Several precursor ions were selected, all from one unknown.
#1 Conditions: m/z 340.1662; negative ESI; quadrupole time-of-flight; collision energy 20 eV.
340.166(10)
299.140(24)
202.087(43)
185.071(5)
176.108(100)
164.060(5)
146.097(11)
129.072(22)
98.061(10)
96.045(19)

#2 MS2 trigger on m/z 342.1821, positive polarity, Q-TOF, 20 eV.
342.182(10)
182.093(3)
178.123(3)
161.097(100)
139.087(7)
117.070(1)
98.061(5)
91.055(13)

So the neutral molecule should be 341.1735 from 340.1662 as [M-H]-, 341.1748 from 342.1821 as [M+H]+.
Formula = C19H23N3O3
Fragments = from the [M-H]- precursor, 299.140 C17H19N2O3-; 202.087 C12H12NO2-; 176.108 C11H14NO-; 129.072 C10H9-; 96.045 C5H6NO-
Smiles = Cc1noc(C2CC2)c1NC(=O)NC(c1ccccc1)C1CCCO1
